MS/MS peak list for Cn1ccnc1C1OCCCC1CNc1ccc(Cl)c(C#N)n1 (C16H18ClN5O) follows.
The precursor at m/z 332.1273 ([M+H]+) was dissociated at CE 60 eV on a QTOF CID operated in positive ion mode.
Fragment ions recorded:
strong (>30%): 95.0614 [C5H7N2+] 107.0612 [C6H7N2+] 121.0767 [C7H9N2+] 122.0845 [C7H10N2+] 133.0769 [C8H9N2+] 136.9906 [C6H2ClN2+] 149.1082 [C9H13N2+] 166.0173 [C7H5ClN3+] 167.1185 [C9H15N2O+]
medium (5-30%): 81.0455 [C4H5N2+] 119.0609 [C7H7N2+] 120.0693 134.0841 [C8H10N2+] 135.0916 [C8H11N2+] 139.0064 [C6H4ClN2+] 147.0923 [C9H11N2+]
CCS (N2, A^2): 173.0
